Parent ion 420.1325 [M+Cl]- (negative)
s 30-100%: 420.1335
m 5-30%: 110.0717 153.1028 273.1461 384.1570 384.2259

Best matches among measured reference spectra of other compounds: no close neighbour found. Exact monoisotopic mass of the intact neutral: 385.1613. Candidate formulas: C13H25F6N3OS (+2.2 ppm), C14H29Cl2N5O3 (-4.3 ppm), C18H22F3N3O3 (+4.6 ppm); 41 CHNOPSFCl formulas within 5 ppm. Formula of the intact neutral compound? C18H22F3N3O3. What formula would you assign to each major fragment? 384.1570 C18H21F3N3O3-. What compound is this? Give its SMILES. O=C(NC1CC1)C1CCCN1C(=O)NCCc1ccc(OC(F)(F)F)cc1. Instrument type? Orbitrap ID-X. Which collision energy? merged NCE 15/20/60.
